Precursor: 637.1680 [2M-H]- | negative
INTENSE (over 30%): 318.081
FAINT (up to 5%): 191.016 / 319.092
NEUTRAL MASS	319.0878
FORMULA	C16H17NO4S
FRAGMENTS	318.081 C16H16NO4S-
INSTRUMENT	Bruker timsTOF Pro 2
COLLISION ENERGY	20 eV
CCS	232.1
